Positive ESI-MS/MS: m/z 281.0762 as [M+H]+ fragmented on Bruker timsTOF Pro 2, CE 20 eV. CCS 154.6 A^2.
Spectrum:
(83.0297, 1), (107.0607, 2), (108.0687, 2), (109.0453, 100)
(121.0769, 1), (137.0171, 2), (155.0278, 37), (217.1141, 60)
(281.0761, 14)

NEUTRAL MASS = 280.0682
PRECURSOR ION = C13H14FN2O2S+
DIAGNOSTIC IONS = 109.0453 = fluorobenzyl
FORMULA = C13H13FN2O2S
RDBE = 8
GROUPS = sulfonamide; benzene ring; pyridine; aryl fluoride
SMILES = Cc1cccnc1NS(=O)(=O)Cc1cccc(F)c1
